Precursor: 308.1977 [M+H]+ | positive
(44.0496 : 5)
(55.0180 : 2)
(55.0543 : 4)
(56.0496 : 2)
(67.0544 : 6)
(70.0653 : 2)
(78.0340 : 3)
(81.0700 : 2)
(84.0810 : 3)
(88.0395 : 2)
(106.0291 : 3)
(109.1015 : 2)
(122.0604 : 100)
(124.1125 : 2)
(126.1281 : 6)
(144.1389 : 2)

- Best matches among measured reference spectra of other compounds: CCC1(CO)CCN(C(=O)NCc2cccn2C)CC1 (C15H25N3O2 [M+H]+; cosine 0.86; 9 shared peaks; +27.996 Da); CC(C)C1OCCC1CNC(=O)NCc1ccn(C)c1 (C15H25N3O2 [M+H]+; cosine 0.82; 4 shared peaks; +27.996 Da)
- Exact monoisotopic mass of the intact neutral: 307.1896
- Formula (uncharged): C16H25N3O3
- Main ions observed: 126.1281 C8H16N+, 122.0604 C7H8NO+, 67.0544 C5H7+
- Report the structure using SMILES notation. CC1(C)CC(O)CCN(C(=O)NCc2ccc(OC)cn2)C1
- Which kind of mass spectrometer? Orbitrap ID-X
- Collision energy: NCE 60
